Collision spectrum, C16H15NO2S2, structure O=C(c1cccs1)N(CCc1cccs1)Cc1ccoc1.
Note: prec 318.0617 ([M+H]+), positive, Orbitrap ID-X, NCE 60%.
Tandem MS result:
81.0331:999[C5H5O+] 110.9895:755[C5H3OS+] 111.0259:180[C6H7S+] 53.0383:139[C4H5+]
